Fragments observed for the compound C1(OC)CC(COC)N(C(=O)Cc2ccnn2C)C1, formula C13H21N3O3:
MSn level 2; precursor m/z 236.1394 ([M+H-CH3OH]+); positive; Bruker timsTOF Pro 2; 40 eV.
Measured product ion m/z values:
67.0536:45 80.0486:68 82.0654:127 95.0606:999 124.0602:20 145.1012:24 204.1136:31
Collision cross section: 149.8
